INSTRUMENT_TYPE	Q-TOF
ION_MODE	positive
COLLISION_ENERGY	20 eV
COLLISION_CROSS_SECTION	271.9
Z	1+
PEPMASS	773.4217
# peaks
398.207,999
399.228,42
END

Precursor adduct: [2M+Na]+. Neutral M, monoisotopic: 375.2158. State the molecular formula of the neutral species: C20H29N3O4.
